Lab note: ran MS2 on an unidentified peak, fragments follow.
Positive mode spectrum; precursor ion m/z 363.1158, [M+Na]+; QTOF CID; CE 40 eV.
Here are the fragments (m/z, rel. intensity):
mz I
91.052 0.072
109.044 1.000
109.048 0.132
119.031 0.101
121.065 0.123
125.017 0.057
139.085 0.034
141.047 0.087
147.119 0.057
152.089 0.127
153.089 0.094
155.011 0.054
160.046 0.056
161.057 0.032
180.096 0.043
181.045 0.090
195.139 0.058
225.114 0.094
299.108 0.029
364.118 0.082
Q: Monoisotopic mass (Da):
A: 340.1257
Q: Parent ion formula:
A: C16H21FN2NaO3S+
Q: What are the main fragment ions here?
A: 109.044 C7H6F+
Q: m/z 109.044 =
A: C7H6F+
Q: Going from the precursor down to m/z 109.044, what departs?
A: C9H15N2NaO3S
Q: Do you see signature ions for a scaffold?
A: 109.044 = fluorobenzyl
Q: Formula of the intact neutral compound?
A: C16H21FN2O3S
Q: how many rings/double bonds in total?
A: 7
Q: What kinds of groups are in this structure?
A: sulfonamide, benzene ring, aryl fluoride
Q: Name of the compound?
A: N-butyl-N-[(2-fluorophenyl)methyl]-1-(5-methyl-1,2-oxazol-3-yl)methanesulfonamide
Q: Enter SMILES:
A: CCCCN(Cc1ccccc1F)S(=O)(=O)Cc1cc(C)on1
